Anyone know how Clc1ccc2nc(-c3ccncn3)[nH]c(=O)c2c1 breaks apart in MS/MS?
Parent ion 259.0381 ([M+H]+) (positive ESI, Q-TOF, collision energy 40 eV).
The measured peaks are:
79.0298   155 C4H3N2+; 90.0345   162; 99.0000   149; 111.0001   130; 126.0111   864; 138.0112   68
154.0061   999; 189.0222   57; 205.0171   305; 216.0331   180; 232.0277   239; 259.0385   251 C12H8ClN4O+
